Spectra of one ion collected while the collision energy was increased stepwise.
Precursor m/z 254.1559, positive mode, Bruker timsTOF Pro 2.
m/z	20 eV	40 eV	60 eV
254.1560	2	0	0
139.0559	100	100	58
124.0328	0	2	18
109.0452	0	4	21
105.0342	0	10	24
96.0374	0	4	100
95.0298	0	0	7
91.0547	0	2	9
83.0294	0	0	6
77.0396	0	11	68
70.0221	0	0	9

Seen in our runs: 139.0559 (C8H8FO+) tops the low-energy scan, 96.0374 (C6H5F+) tops the high-energy scan.
adduct: [M+H]+
fragments: 139.0559 C8H8FO+, 124.0328 C7H5FO+, 109.0452 C7H6F+, 96.0374 C6H5F+
formula: C14H20FNO2
smiles: C1(C(C)NCc2ccc(OC)c(F)c2)CCCO1
